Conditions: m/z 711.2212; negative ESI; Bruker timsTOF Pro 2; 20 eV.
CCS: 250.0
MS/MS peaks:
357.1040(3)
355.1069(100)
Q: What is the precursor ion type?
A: [2M-H]-
Q: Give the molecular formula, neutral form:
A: C16H21ClN2O5
Q: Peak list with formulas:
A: 355.1069 C16H20ClN2O5-
